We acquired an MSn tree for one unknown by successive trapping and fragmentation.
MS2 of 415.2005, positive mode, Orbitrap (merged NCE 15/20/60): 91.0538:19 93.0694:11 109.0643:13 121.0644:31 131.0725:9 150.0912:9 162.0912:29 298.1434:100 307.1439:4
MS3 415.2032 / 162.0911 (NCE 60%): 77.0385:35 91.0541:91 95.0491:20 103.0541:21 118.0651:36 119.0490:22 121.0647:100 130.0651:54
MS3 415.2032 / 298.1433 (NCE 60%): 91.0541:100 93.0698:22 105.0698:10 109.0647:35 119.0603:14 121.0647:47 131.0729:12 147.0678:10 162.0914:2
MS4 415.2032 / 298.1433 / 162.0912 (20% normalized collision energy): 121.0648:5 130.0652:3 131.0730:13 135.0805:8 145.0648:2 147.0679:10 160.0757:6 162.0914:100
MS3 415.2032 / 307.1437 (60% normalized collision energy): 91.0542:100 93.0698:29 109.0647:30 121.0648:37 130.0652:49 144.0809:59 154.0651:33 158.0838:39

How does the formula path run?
C26H27N2O3+, minus C16H15NO2 gives C10H12NO+
C26H27N2O3+, minus C8H7N gives C18H20NO3+, minus C8H8O2 gives C10H12NO+
C26H27N2O3+, minus C7H8O gives C19H19N2O2+
- Which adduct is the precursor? [M+H]+
- What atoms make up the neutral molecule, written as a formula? C26H26N2O3
- Structure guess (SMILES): COc1ccc(C(CNC(=O)COc2cccc(C)c2)c2c[nH]c3ccccc23)cc1
- Title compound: N-[2-(1H-indol-3-yl)-2-(4-methoxyphenyl)ethyl]-2-(3-methylphenoxy)acetamide
